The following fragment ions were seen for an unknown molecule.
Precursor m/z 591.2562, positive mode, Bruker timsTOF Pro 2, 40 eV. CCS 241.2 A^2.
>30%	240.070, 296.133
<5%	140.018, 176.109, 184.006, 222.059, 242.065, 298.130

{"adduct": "[2M+H]+", "formula": "C15H21NO3S", "name": "2-methyl-N-[4-(2-methylpropane-2-sulfonyl)phenyl]cyclopropane-1-carboxamide", "smiles": "CC1CC1C(=O)Nc1ccc(S(=O)(=O)C(C)(C)C)cc1"}
